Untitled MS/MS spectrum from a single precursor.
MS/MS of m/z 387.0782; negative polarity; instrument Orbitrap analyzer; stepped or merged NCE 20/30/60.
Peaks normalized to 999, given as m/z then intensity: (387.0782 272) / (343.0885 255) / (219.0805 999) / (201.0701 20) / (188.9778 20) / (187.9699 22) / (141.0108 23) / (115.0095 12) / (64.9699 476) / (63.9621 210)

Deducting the [M-H]- adduct from the precursor gives 387.0782 + 1.0073 = 388.0855 Da.
Of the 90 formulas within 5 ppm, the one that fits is C16H21ClN2O5S (-1.3 ppm, RDBE 7).
Peak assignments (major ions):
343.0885 C15H20ClN2O3S-, loss of carbon dioxide (CO2)
219.0805 C8H15N2O3S-, loss of C8H5ClO2
64.9699 HO2S-, loss of C16H19ClN2O3
63.9621 O2S-, loss of C16H20ClN2O3
Annotated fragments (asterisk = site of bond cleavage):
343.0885 *c1cc(Cl)c(C)c(S(=O)(=O)NCC2(N3CCOCC3)CC2)c1
219.0805 *S(=O)(=O)NCC1(N2CCOCC2)CC1
Compound: c1(C)c(Cl)cc(C(=O)O)cc1S(=O)(=O)NCC1(N2CCOCC2)CC1; Formula: C16H21ClN2O5S
